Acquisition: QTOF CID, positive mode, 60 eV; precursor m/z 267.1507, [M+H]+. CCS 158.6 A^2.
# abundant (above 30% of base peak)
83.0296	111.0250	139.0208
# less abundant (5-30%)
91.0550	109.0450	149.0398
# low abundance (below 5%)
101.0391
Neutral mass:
266.1431
Report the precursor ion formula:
C14H20FN2O2+
Note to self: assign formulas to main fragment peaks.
149.0398 C9H6FO+; 139.0208 C7H4FO2+; 111.0250 C6H4FO+; 109.0450 C7H6F+; 83.0296 C5H4F+
Annotation, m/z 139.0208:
C7H4FO2+
Proposed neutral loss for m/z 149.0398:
C5H14N2O
Signature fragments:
109.0450 = fluorobenzyl
Proposed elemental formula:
C14H19FN2O2
Anyone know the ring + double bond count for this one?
6
Present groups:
amide; primary amine; benzene ring; piperidine; aryl fluoride
Resolved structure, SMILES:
CCOc1c(F)cccc1C(=O)N1CCCC(N)C1
